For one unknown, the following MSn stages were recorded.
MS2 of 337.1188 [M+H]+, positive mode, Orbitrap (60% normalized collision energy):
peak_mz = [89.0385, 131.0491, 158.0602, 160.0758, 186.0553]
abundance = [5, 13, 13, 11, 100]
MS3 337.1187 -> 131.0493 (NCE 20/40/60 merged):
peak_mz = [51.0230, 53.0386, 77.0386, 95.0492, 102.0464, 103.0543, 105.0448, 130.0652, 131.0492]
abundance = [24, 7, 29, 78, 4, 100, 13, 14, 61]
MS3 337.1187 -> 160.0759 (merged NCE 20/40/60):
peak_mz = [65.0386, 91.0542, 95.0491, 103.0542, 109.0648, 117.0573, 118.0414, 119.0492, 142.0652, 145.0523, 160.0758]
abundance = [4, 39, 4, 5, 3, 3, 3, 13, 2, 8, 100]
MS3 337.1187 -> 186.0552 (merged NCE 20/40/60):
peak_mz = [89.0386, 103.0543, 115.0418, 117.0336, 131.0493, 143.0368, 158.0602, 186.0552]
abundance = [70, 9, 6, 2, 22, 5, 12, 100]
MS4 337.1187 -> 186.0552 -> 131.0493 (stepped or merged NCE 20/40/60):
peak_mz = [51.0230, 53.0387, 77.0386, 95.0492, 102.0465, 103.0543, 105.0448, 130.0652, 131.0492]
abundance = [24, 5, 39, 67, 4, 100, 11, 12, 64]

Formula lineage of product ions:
C19H17N2O4+ -(C9H7NO3)-> C10H10NO+
C19H17N2O4+ -(C8H9NO2)-> C11H8NO2+ -(C2HNO)-> C9H7O+
1. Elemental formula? C19H16N2O4
2. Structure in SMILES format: Cn1cc(C(=O)Nc2ccc3c(c2)OCCO3)c2ccccc2c1=O
3. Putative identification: CeMMEC1
